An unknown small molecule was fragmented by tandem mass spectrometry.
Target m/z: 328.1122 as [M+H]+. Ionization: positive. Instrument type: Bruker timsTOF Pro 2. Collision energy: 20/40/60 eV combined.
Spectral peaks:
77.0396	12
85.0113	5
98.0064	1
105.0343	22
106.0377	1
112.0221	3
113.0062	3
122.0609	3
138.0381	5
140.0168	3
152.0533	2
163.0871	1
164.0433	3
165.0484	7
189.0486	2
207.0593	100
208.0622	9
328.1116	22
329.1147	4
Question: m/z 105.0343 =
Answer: C7H5O+
Question: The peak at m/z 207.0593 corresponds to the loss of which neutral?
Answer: C7H7NO
Question: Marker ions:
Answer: 105.0343 = benzoyl, 77.0396 = phenyl
Question: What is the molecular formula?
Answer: C17H17N3O2S
Question: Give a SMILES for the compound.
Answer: Cc1oncc1-c1csc(C(C)CNC(=O)c2ccccc2)n1
